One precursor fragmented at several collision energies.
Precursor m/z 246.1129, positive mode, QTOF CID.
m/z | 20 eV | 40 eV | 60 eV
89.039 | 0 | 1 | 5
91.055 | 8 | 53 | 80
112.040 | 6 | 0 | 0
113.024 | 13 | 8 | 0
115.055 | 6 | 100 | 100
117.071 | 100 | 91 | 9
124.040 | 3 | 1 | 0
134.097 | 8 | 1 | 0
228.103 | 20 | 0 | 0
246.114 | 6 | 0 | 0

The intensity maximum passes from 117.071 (C9H9+) at low energy to 115.055 (C9H7+) at high energy.
1. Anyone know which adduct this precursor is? [M+H]+
2. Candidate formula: C14H15NO3
3. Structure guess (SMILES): O=C(O)C1CC1C(=O)NCC1Cc2ccccc21
